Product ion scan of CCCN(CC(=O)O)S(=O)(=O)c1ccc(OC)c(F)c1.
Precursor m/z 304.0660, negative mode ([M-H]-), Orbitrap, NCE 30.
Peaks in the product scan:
{64.9699, 4} (HO2S-)|{95.0300, 7} (C6H4F-)|{111.0251, 3} (C6H4FO-)|{123.0450, 11}|{125.0407, 7} (C7H6FO-)|
{189.0030, 100} (C7H6FO3S-)|{246.0614, 5} (C10H13FNO3S-)
